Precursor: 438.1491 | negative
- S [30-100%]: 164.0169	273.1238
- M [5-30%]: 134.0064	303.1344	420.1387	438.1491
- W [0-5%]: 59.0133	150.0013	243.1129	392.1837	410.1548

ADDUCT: [M-H]-
NEUTRAL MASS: 439.1566
FORMULA: C23H25N3O4S
SMILES: O=C(NC(Cc1ccccc1)C(=O)N1CCCC1)C(O)C(O)c1nc2ccccc2s1
INSTRUMENT: Orbitrap ID-X
COLLISION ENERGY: NCE 15
